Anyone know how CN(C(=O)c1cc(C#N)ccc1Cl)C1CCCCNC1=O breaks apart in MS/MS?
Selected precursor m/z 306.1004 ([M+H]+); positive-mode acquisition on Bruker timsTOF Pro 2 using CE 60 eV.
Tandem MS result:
strong (>30%): 84.0809 [C5H10N+] 135.9954 [C7H3ClN+] 100.0185 [C7H2N+]
weak (<5%): 99.0102 [C7HN+] 82.0649 [C5H8N+]
Ion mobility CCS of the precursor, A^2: 170.7
